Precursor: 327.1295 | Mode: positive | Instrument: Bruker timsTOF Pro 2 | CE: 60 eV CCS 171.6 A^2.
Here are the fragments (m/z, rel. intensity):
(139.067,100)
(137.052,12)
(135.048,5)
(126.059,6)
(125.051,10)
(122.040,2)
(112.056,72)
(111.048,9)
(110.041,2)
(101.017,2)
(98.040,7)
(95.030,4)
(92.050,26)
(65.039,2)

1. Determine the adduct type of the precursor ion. [M+H]+
2. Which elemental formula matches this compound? C14H19FN4O2S
3. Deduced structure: CCCNc1cccc(F)c1NS(=O)(=O)c1cn(C)c(C)n1
4. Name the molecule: N-[2-fluoro-6-(propylamino)phenyl]-1,2-dimethyl-1H-imidazole-4-sulfonamide
